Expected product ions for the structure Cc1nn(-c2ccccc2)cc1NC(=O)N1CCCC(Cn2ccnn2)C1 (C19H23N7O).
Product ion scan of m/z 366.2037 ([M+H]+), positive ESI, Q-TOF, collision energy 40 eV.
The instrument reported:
70.041:4[C2H4N3+] 79.055:4[C6H7+] 81.070:12[C6H9+] 96.081:6[C6H10N+] 97.040:4[C4H5N2O+] 98.097:25[C6H12N+] 111.056:10[C5H7N2O+] 130.066:5 157.077:14[C10H9N2+] 172.088:7[C10H10N3+] 193.109:100[C9H13N4O+] 200.083:86[C11H10N3O+]
CCS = 190.2
